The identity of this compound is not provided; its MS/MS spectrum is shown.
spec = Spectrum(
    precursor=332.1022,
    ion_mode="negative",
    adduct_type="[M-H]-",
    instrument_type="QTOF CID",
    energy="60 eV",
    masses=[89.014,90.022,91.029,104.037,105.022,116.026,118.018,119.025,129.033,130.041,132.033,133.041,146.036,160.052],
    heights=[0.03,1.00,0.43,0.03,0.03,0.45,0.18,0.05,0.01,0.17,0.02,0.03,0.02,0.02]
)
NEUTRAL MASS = 333.1089
PRECURSOR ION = C17H13F3N3O-
FORMULA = C17H14F3N3O
SMILES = C1CN(C(=O)c2c[nH]c(C#N)c2)CC1c1cccc(C(F)(F)F)c1
